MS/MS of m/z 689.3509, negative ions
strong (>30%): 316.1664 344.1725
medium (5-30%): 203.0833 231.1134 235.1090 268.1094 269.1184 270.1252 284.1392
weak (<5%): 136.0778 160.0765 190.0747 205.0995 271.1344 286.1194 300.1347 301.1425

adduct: [2M-H]-
formula: C17H23N5O3
fragments: 344.1725 C17H22N5O3-, 235.1090 C12H15N2O3-, 231.1134 C13H15N2O2-, 203.0833 C11H11N2O2-
smiles: COC1CN(C(=O)c2cc(O)nc(C(C)C)c2)CC1c1cn(C)nn1
instrument: Bruker timsTOF Pro 2
collision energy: 60 eV
ccs: 260.5
